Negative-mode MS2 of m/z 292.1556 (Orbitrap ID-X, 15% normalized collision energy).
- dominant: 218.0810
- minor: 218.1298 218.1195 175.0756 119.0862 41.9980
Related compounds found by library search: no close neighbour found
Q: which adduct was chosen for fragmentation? [M-H]-
Formula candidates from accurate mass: C16H23NO4 (+0.6 ppm), C14H25F2NOS (+1.3 ppm), C11H24ClN5O2 (+3.5 ppm), C17H19N5 (-4.0 ppm); 8 CHNOPSFCl formulas within 5 ppm
What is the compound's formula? C16H23NO4
Unsaturation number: 6
What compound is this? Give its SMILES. Cc1cccc(C)c1CC(NC(=O)OC(C)(C)C)C(=O)O
